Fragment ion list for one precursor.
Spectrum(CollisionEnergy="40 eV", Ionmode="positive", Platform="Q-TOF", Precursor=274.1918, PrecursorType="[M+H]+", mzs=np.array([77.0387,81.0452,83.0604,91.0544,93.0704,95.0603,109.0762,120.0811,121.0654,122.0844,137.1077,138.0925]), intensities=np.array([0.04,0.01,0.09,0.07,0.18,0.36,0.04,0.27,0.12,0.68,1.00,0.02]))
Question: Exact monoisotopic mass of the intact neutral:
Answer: 273.1841
Question: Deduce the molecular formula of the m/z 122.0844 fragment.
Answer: C7H10N2+
Question: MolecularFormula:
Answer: C16H23N3O
Question: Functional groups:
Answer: alcohol; secondary amine; benzene ring; pyrazole
Question: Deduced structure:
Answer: CC(C)(C)c1n[nH]cc1CNCc1ccccc1CO
